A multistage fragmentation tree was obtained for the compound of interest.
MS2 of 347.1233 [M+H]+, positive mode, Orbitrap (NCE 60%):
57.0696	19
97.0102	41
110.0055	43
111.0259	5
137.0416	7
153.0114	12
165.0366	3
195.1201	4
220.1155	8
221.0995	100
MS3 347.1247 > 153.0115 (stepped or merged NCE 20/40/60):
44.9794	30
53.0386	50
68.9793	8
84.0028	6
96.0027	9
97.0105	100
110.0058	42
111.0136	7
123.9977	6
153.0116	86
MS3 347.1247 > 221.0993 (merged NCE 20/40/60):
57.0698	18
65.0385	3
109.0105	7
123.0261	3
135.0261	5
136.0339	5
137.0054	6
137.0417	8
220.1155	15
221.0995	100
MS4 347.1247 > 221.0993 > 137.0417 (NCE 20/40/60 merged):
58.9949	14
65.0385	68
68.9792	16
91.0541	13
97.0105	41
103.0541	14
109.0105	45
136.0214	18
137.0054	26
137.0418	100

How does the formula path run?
C18H23N2OS2+ -(C12H18S)-> C6H5N2OS+
C18H23N2OS2+ -(C5H6N2S)-> C13H17OS+ -(C5H8O)-> C8H9S+
Formula	C18H22N2OS2
Smiles	CC(C)(C)C1CCc2c(C(=O)NN=Cc3cccs3)csc2C1
